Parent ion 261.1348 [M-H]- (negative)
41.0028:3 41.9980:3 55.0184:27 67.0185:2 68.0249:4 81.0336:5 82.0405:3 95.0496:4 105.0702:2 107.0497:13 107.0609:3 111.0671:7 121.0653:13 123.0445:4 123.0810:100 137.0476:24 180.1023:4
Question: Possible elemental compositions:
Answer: C8H19ClN8 (-0.2 ppm), C8H18F4N4O (+1.5 ppm), C13H26OS2 (-1.6 ppm), C13H18N4O2 (-3.4 ppm); 5 CHNOPSFCl formulas within 5 ppm
Question: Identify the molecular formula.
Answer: C13H18N4O2
Question: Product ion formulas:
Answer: 123.0810 C8H11O-; 121.0653 C8H9O-; 111.0671 C4H7N4-; 107.0497 C7H7O-; 55.0184 C3H3O-
Question: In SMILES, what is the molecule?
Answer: Cc1oc(C(C)C)cc1C(=O)N(C)Cc1ncn[nH]1
Question: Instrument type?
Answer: Orbitrap ID-X
Question: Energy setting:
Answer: NCE 60
